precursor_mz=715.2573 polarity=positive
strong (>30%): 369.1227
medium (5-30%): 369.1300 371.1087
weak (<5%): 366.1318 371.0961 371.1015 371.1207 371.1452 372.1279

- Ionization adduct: [2M+Na]+
- Predicted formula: C18H22N2O3S
- What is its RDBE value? 9
- MS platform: Bruker timsTOF Pro 2
- Collision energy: 20 eV
- CCS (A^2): 258.6
